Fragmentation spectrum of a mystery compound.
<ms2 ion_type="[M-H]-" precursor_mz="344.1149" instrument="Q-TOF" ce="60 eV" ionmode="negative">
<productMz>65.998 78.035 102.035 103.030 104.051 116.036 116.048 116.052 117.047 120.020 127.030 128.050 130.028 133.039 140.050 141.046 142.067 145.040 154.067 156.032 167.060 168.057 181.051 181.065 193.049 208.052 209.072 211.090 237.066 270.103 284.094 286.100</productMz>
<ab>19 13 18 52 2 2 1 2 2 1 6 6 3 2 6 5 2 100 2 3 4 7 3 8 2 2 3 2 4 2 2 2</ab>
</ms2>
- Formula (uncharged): C19H15N5O2
- Suggested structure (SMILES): o1nc(C(=O)N(C)c2cc(-c3ccccc3)[nH]n2)cc1-c1cccnc1
